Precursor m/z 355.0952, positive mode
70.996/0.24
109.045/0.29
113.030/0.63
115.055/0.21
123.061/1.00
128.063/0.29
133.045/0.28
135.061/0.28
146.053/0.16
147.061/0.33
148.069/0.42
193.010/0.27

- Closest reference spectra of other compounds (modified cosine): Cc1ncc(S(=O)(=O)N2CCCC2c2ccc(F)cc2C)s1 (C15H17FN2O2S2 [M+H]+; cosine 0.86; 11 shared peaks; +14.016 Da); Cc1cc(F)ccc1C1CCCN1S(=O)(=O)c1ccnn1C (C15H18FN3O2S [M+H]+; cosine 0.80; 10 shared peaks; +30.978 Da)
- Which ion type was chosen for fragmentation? [M+H]+
- Neutral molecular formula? C16H19FN2O2S2
- Identify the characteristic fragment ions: 109.045 = fluorobenzyl
- Please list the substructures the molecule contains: sulfonamide, benzene ring, pyrrolidine, thiazole, aryl fluoride
- Please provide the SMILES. Cc1nc(C)c(S(=O)(=O)N2CCCC2c2ccc(F)cc2C)s1
- Compound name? 5-{[2-(4-fluoro-2-methylphenyl)pyrrolidin-1-yl]sulfonyl}-2,4-dimethyl-1,3-thiazole
- Instrument: Bruker timsTOF Pro 2
- Which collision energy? 60 eV
- CCS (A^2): 171.7
